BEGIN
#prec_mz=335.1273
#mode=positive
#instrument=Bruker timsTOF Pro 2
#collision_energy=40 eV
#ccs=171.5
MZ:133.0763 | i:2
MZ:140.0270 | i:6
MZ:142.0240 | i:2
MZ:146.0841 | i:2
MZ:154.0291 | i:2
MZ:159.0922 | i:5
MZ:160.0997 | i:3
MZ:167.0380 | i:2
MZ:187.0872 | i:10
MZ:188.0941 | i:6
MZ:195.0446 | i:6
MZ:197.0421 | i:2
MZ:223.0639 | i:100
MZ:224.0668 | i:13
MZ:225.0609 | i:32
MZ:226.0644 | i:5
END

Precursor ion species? [M+H]+
Composition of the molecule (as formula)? C16H19ClN4O2
What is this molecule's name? 1-(4-chloro-3-{[(3-propyl-1,2,4-oxadiazol-5-yl)methyl]amino}phenyl)pyrrolidin-2-one
Inferred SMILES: C1CC(=O)N(c2ccc(Cl)c(NCc3nc(CCC)no3)c2)C1
